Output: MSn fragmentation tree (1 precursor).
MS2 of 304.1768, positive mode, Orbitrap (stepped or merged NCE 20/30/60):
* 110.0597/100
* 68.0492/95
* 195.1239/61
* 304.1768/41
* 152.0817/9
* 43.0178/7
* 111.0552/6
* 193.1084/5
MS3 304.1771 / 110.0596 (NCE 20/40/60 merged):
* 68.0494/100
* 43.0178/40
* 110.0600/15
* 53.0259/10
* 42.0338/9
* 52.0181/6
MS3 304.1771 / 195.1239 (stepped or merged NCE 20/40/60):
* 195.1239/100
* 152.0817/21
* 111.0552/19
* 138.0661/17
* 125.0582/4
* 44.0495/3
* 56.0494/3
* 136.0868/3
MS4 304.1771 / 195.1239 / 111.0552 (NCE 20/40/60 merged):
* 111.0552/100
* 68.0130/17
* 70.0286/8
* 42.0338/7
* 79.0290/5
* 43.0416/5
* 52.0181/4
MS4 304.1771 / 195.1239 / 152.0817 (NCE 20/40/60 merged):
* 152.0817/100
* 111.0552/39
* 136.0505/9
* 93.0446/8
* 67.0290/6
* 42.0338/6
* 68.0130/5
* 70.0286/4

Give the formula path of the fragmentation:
C15H22N5O2+, minus C9H14N4O gives C6H8NO+
C15H22N5O2+, minus C6H7NO gives C9H15N4O+, minus C4H8N2 gives C5H7N2O+
C15H22N5O2+, minus C6H7NO gives C9H15N4O+, minus C2H5N gives C7H10N3O+
Adduct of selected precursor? [M+H]+. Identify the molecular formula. C15H21N5O2. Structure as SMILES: n1oc(C)c(CN2CCN(c3cc(OC)ncn3)CC2)c1C.
